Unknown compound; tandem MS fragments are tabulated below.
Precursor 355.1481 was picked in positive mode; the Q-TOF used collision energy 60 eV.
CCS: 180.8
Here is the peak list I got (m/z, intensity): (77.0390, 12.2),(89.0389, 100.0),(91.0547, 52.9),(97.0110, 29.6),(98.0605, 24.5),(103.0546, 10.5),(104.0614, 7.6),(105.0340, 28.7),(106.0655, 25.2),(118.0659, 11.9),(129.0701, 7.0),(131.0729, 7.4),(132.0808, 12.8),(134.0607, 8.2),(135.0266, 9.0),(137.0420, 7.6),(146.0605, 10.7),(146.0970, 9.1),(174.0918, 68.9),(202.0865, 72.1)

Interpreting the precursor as [M+H]+ gives M = 355.1481 - 1.0073, i.e. 354.1408 Da.
Considering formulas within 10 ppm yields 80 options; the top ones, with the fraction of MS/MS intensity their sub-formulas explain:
C11H24FN6O2PS +1.5 ppm, 100%
C17H23FN2O3S -1.5 ppm, 100%
C20H22N2O2S +1.8 ppm, 100%
Tie-break: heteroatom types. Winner C20H22N2O2S (+1.8 ppm, RDBE 11); runner-up C17H23FN2O3S needs more element kinds.
So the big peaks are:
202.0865 C12H12NO2+, loss of C8H11NS
174.0918 C11H12NO+, loss of C9H11NOS
97.0110 C5H5S+, loss of C15H18N2O2
91.0547 C7H7+, loss of C13H16N2O2S; benzyl/tropylium
89.0389 C7H5+, loss of C13H18N2O2S
Result: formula C20H22N2O2S, SMILES C1CC(c2cccs2)N(C(=O)c2ccc(CN3CCCC3=O)cc2)C1
